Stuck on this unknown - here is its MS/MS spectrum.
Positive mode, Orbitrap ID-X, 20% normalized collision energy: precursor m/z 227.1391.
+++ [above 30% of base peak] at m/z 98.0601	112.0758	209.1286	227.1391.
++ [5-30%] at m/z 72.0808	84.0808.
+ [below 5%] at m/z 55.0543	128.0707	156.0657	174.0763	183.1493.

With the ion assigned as [M+H]+, the free molecule has mass 227.1391 - 1.0073 = 226.1318.
Within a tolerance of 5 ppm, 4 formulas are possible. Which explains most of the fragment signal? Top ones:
C11H18N2O3 +0.4 ppm, 98%
C9H20F2N2S +1.3 ppm, 9%
C6H19ClN6O +4.1 ppm, 3%
Fragment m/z 98.0601 (C5H8NO+) is derivable from C11H18N2O3 only; C9H20F2N2S lacks the atoms for it.
Scoring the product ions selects C11H18N2O3 (mass error +0.4 ppm, RDBE 4).
Formulas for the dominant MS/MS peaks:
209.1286 C11H17N2O2+, loss of water (H2O)
112.0758 C6H10NO+, loss of C5H9NO2
98.0601 C5H8NO+, loss of C6H11NO2
84.0808 C5H10N+, loss of C6H9NO3; tetrahydropyridinium (piperidine type)
72.0808 C4H10N+, loss of C7H9NO3
Fragment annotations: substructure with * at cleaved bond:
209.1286 *C(=O)C1CCCN(C(=O)N2CCCC2)C1
98.0601 *C(=O)N1CCCC1
84.0808 *C1CCCN(*)C1
72.0808 *N1CCCC1
These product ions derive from O=C(O)C1CCCN(C(=O)N2CCCC2)C1, molecular formula C11H18N2O3.
